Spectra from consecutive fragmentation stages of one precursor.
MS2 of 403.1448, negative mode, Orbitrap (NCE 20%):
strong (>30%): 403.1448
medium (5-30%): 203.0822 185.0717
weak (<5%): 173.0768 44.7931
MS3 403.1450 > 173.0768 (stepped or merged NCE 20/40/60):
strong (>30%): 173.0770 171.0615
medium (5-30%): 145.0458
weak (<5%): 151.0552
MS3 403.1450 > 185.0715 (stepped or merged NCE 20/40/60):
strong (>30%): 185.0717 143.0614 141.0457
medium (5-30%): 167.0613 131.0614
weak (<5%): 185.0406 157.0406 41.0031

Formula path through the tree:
C24H20FN2O3- -(C12H10N2O3)-> C12H10F-
C24H20FN2O3- -(C13H11FO2)-> C11H9N2O-
ADDUCT	[M-H]-
FORMULA	C24H21FN2O3
SMILES	CC(C(=O)Nc1cc(C#N)ccc1CCCC(=O)O)c1ccc(F)c2ccccc12
NAME	ONO-AE3-208
